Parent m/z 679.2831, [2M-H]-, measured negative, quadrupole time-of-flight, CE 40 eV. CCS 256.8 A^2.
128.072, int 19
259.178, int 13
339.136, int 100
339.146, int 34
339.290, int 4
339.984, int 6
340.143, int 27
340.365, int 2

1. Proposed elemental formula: C16H24N2O4S
2. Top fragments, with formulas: 128.072 C6H10NO2-
3. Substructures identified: carboxylic acid; sulfonamide; benzene ring; piperidine
4. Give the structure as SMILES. C(CC)C(NS(=O)(=O)N1CCC(C(=O)O)CC1)c1ccccc1
